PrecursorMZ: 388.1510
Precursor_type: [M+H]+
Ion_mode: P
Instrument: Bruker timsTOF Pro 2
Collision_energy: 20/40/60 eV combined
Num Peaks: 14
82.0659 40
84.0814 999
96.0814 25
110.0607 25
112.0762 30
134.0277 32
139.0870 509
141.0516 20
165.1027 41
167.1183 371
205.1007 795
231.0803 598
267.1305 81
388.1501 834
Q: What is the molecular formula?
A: C17H23F2N3O3S
Q: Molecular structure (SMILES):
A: O=C(NCCc1cc(F)ccc1F)N1CCCC(N2CCCS2(=O)=O)C1
